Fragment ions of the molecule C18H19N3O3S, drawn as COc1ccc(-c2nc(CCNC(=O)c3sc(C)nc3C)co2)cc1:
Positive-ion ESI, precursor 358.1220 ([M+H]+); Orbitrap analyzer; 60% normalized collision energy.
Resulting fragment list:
(69.0334, 41) (70.9949, 40) (112.0216, 97) [C5H6NS+] (134.0602, 100) [C8H8NO+] (135.0442, 7) (140.0166, 78) [C6H6NOS+] (174.0918, 16) [C11H12NO+] (202.0868, 9) [C12H12NO2+]
